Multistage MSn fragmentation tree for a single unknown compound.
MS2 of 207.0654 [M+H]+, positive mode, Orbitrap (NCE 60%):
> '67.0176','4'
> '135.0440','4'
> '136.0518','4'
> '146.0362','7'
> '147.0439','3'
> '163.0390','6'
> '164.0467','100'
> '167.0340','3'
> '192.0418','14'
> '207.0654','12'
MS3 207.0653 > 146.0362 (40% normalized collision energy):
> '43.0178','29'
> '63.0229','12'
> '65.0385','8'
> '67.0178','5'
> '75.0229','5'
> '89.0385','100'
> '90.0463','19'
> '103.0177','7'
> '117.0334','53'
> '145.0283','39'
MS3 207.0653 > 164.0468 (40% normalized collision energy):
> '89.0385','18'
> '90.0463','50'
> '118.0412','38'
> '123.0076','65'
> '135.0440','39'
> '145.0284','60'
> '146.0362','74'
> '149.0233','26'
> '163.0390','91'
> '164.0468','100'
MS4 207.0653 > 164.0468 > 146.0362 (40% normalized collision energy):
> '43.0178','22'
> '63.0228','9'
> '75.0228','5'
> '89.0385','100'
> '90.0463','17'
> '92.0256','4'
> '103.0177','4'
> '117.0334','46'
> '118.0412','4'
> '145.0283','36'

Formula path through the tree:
C11H11O4+ -(C2H5O2)-> C9H6O2+
C11H11O4+ -(C2H3O)-> C9H8O3+ -(H2O)-> C9H6O2+
1. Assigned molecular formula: C11H10O4
2. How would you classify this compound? Organoheterocyclic compounds > Benzopyrans
3. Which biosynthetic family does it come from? Polyketides / Chromanes
4. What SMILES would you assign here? COc1cc(O)c2c(=O)cc(C)oc2c1
5. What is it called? Eugenin
